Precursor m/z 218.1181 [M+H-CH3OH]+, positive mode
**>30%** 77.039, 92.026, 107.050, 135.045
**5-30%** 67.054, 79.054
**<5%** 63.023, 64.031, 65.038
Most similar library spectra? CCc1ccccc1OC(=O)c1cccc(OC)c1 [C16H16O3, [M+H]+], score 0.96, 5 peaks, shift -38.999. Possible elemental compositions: C14H19NO3 (+2.2 ppm), C9H20ClN5O (+5.6 ppm), C12H16FN5 (-7.8 ppm); 8 CHNOPSFCl formulas within 10 ppm. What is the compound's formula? C14H19NO3. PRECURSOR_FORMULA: C13H16NO2+. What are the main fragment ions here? 135.045 C8H7O2+; 107.050 C7H7O+; 77.039 C6H5+. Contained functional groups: amide; methoxy; benzene ring. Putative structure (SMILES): C(CNC(=O)c1cccc(OC)c1)(OC)C1CC1. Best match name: N-(2-cyclopropyl-2-methoxyethyl)-3-methoxybenzamide. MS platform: Bruker timsTOF Pro 2. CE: 40 eV. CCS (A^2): 147.6.
